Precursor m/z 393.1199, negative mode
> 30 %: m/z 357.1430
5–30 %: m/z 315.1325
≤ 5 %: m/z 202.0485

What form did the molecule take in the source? [M+Cl]-. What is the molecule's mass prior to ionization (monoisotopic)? 358.1504. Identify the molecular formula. C17H21F3N2O3. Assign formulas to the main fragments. 357.1430 C17H20F3N2O3-, 315.1325 C15H18F3N2O2-. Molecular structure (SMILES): CC(=O)Nc1cc(C(=O)NC2CCC(CO)CC2)cc(C(F)(F)F)c1. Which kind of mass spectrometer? Orbitrap ID-X. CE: NCE 30.
